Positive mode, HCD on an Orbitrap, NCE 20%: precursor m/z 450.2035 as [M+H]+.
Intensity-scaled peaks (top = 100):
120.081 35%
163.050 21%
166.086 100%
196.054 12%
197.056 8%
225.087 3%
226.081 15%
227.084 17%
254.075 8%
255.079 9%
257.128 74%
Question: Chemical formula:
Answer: C25H27N3O5
Question: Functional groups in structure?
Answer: carboxylic acid; amide; benzene ring; pyrimidine
Question: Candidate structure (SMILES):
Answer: O=C(NC(Cc1ccccc1)C(=O)O)C1CCC(Cn2c(=O)[nH]c3ccccc3c2=O)CC1
